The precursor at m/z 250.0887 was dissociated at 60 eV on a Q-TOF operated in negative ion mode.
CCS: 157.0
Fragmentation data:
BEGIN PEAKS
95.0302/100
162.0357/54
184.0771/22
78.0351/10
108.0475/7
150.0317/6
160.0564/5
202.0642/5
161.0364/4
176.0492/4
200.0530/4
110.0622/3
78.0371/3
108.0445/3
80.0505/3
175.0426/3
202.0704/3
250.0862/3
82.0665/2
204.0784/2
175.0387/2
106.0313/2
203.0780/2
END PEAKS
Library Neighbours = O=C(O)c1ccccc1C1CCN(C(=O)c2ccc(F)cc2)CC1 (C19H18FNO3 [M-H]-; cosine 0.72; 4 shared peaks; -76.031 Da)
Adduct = [M-H]-
Formula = C13H14FNO3
Smiles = O=C(O)C1CCCCN1C(=O)c1ccc(F)cc1
